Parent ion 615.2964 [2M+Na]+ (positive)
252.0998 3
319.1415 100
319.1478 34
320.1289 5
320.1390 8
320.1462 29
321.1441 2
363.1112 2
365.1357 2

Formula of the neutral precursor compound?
C18H20N2O2
Any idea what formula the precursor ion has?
C36H40N4NaO4+
Label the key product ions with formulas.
319.1415 C18H20N2NaO2+
Does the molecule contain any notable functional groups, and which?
amide, benzene ring
Annotated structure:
CN(C)C(=O)CCNC(=O)c1ccc(-c2ccccc2)cc1
Instrument:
Bruker timsTOF Pro 2
Energy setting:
60 eV
Collision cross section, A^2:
254.9
